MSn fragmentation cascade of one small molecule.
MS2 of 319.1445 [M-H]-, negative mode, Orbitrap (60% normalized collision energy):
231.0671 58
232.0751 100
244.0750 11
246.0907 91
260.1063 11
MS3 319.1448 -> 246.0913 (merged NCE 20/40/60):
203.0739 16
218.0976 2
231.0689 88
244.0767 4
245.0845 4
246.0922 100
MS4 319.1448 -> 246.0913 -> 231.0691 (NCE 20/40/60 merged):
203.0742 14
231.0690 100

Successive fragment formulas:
C20H19N2O2- -(C3H7NO)-> C17H12NO- -(CH3)-> C16H9NO-
Which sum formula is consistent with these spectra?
C20H20N2O2
Resolved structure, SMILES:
c1ccc(OC)cc1-c1[nH]c2ccccc2c1C1CCC(=O)N1C
